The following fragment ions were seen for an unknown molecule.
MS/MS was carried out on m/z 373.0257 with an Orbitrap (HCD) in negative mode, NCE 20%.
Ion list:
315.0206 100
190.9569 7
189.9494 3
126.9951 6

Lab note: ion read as [M-H]-, so M = 373.0257 + 1.0073 = 374.0330 Da.
Accurate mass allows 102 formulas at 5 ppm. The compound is C14H15ClN2O6S (-2.6 ppm, 8 rings plus double bonds).
MS2 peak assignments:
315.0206 C12H12ClN2O4S-, loss of C2H2O2
190.9569 C6H4ClO3S-, loss of C8H10N2O3
189.9494 C6H3ClO3S-, loss of C8H11N2O3
126.9951 C6H4ClO-, loss of C8H10N2O5S
Candidate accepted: CCc1onc(C)c1NS(=O)(=O)c1ccc(OCC(=O)O)c(Cl)c1, C14H15ClN2O6S.
